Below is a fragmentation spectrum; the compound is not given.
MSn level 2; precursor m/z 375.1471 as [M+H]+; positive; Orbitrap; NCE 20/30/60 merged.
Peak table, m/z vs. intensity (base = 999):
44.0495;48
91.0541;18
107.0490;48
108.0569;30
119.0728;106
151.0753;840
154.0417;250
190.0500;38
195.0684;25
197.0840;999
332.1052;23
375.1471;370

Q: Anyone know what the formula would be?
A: C20H23ClN2O3
Q: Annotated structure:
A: COc1ccc(CC(=O)N2CCN(c3ccc(Cl)cc3)CC2)cc1OC
Q: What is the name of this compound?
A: 1-[4-(4-chlorophenyl)piperazin-1-yl]-2-(3,4-dimethoxyphenyl)ethanone
